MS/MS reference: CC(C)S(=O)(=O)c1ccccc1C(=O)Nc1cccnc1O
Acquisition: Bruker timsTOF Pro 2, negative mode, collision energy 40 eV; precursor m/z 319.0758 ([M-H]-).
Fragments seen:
<peaks>
109.0411   100
135.0202   56
141.0017   18
213.0666   16
107.0175   8
63.9631   5
195.0562   3
107.0253   3
108.0323   2
119.0240   2
</peaks>
CCS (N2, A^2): 170.7
